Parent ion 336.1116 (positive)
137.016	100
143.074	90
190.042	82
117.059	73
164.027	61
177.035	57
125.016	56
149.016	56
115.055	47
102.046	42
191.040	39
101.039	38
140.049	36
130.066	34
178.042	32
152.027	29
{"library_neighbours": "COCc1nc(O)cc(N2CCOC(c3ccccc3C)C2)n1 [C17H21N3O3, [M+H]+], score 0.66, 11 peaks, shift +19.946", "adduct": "[M+H]+", "candidate_formulas": "C16H18ClN3O3 (+2.0 ppm), C11H15F6N3O2 (-7.5 ppm), C8H19F2N5O5S (-9.5 ppm); 73 CHNOPSFCl formulas within 10 ppm", "formula": "C16H18ClN3O3", "fragments": "164.027 C9H7ClN+; 149.016 C9H6Cl+; 143.074 C10H9N+; 137.016 C8H6Cl+; 125.016 C7H6Cl+; 117.059 C8H7N+; 115.055 C9H7+; 102.046 C8H6+", "smiles": "COCc1nc(O)cc(N2CCOC(c3ccc(Cl)cc3)C2)n1", "instrument": "Bruker timsTOF Pro 2", "collision_energy": "60 eV", "ccs": "182.7"}
